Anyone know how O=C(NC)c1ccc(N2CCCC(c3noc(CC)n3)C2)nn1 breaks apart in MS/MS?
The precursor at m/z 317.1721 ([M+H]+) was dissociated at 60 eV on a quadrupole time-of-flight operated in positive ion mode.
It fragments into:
147.0923 100
109.0764 22
80.0501 20
79.0297 18
81.0452 15
120.0563 15
117.0579 14
95.0606 13
104.0500 13
107.0608 12
129.0459 12
93.0454 11
92.0500 11
82.0658 11
133.0769 11
132.0563 10
132.0819 9
106.0656 9
119.0620 9
145.0767 9
